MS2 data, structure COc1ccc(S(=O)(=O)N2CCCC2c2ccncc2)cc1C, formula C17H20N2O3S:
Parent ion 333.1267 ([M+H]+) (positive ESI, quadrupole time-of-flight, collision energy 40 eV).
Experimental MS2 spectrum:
MZ=147.0922, height=100
MZ=120.0681, height=7
MZ=119.0608, height=7
MZ=80.0495, height=7
MZ=145.0767, height=5
MZ=93.0574, height=4
MZ=132.0684, height=4
MZ=121.0667, height=3
Collision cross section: 182.8
